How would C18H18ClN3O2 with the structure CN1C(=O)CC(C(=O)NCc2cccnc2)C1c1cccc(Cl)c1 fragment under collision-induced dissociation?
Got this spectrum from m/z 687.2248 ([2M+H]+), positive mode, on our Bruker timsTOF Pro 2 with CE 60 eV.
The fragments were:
(109.078,45%) (C6H9N2+)
(115.052,9%) (C9H7+)
(123.056,16%) (C6H7N2O+)
(135.058,10%)
(154.040,14%)
(154.044,36%) (C8H9ClN+)
(157.043,9%)
(191.082,23%) (C10H11N2O2+)
(344.115,100%) (C18H19ClN3O2+)
